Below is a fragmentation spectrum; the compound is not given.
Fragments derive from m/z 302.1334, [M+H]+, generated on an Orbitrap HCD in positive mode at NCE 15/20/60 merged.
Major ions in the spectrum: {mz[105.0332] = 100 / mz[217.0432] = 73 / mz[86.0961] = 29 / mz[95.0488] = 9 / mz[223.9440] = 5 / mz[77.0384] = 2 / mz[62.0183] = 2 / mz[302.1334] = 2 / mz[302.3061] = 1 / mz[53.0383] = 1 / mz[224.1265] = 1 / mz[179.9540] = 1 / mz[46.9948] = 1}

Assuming [M+H]+, subtracting the adduct gives 302.1334 - 1.0073 = 301.1261 Da for the neutral.
5 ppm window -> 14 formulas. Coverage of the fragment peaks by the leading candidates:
C13H20FN3O2S +0.3 ppm, 64%
C16H19N3OS +4.1 ppm, 97%
C12H19N3O6 -4.2 ppm, 64%
Peak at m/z 217.0432: consistent with C11H9N2OS+ from C16H19N3OS, impossible for C12H19N3O6.
Fragments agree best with C16H19N3OS, which has 9 rings plus double bonds and a +4.1 ppm error.
Interpretation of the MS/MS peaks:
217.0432 C11H9N2OS+, loss of piperidine (C5H11N)
105.0332 C7H5O+, loss of C9H15N3S; benzoyl
86.0961 C5H12N+, loss of C11H8N2OS
The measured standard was N-[5-(piperidin-1-ylmethyl)-1,3-thiazol-2-yl]benzamide (C16H19N3OS), SMILES O=C(Nc1ncc(CN2CCCCC2)s1)c1ccccc1.
